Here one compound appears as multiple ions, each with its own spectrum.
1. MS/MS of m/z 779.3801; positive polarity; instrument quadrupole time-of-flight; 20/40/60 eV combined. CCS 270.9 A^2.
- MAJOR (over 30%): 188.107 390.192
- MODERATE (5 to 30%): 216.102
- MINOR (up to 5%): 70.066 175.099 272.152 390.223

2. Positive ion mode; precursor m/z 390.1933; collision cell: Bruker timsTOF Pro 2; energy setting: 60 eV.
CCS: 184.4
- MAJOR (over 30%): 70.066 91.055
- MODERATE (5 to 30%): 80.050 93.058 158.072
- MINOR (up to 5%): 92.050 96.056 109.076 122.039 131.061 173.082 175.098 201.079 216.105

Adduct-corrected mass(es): 389.1864 from 779.3801 as [2M+H]+; 389.1860 from 390.1933 as [M+H]+.
FORMULA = C22H23N5O2
FRAGMENTS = from the [M+H]+ precursor, 158.072 C9H8N3+; 93.058 C6H7N+; 91.055 C7H7+; 80.050 C5H6N+; 70.066 C4H8N+
SMILES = c1ccccc1CC(=O)N1CCCC1C(=O)Nc1cnn(Cc2ccncc2)c1
